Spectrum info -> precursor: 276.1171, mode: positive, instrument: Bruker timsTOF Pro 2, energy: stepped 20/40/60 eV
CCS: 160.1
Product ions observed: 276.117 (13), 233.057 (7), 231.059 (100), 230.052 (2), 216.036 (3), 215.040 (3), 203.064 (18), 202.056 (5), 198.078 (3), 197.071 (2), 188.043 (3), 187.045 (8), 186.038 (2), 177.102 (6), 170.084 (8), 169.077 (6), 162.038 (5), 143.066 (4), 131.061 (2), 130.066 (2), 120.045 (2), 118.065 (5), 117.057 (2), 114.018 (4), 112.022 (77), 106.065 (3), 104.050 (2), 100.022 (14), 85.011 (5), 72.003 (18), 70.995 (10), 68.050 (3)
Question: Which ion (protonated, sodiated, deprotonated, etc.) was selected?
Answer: [M+H]+
Question: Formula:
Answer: C14H17N3OS
Question: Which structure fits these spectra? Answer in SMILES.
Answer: CCNC(=O)c1cccc(NCc2nc(C)cs2)c1
